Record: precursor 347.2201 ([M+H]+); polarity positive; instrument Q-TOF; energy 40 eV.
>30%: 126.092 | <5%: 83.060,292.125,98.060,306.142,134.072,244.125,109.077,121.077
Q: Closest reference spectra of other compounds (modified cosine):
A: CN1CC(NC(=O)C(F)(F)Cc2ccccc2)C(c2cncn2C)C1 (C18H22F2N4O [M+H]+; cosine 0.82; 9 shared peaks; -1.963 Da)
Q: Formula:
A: C17H26N6O2
Q: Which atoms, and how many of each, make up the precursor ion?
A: C17H27N6O2+
Q: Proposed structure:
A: C1(c2nccn2C)C(CNC(=O)Cc2cnn(C)c2)OCCN1CC
